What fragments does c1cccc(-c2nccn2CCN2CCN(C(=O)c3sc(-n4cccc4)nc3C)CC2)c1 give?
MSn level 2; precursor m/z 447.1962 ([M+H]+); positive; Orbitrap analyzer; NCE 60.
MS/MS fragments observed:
119.0604 4 <C7H7N2+>, 122.0059 10, 163.0325 37 <C8H7N2S+>, 191.0273 100 <C9H7N2OS+>, 260.0853 3 <C13H14N3OS+>
